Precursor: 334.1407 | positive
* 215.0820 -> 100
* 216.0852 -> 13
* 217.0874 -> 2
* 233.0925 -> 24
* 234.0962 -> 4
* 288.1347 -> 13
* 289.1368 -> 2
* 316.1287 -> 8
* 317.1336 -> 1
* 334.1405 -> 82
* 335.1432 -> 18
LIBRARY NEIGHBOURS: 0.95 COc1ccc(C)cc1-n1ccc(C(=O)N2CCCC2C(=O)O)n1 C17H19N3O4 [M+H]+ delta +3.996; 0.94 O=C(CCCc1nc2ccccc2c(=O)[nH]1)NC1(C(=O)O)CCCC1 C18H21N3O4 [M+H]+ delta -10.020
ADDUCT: [M+H]+
CANDIDATE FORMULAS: C9H25ClN5O4P (+0.5 ppm), C16H19N3O5 (+2.9 ppm), C14H21F2N3O2S (+3.5 ppm), C8H24ClN7O3S (-4.7 ppm), C19H24ClNS (+4.9 ppm); 52 CHNOPSFCl formulas within 10 ppm
FORMULA: C16H19N3O5
FRAGMENTS: 316.1287 C16H18N3O4+, 288.1347 C15H18N3O3+, 215.0820 C12H11N2O2+
GROUPS: carboxylic acid; amide; alcohol; methoxy; benzene ring; imidazole
NAME: 2-hydroxy-3-{[2-(3-methoxyphenyl)-5-methyl-1H-imidazol-4-yl]formamido}-2-methylpropanoic acid
SMILES: COc1cccc(-c2nc(C(=O)NCC(C)(O)C(=O)O)c(C)[nH]2)c1
INSTRUMENT: Bruker timsTOF Pro 2
COLLISION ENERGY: 20 eV
CCS: 183.5
